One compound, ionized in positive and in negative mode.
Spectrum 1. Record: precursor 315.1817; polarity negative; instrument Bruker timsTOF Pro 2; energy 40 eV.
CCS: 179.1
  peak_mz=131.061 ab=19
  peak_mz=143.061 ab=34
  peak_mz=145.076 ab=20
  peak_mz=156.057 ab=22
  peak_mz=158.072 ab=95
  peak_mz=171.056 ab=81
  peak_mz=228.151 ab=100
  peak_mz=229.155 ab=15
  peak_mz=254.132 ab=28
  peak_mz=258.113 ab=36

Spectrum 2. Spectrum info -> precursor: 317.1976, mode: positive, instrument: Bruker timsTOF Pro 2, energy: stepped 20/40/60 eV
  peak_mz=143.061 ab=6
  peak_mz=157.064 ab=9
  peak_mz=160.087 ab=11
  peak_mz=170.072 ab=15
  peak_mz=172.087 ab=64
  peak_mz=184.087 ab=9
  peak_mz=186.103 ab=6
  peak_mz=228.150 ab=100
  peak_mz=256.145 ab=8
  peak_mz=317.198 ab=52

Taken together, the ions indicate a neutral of 316.1890 from 315.1817 as [M-H]-, 316.1903 from 317.1976 as [M+H]+.
{"formula": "C17H24N4O2", "fragments": "from the [M+H]+ precursor, 228.150 C14H18N3+; 184.087 C11H10N3+; 172.087 C10H10N3+; 170.072 C10H8N3+; 160.087 C9H10N3+", "name": "(2S)-N-(2-hydroxyethyl)-4-methyl-2-[(5-methylquinazolin-4-yl)amino]pentanamide", "smiles": "Cc1cccc2ncnc(NC(CC(C)C)C(=O)NCCO)c12"}
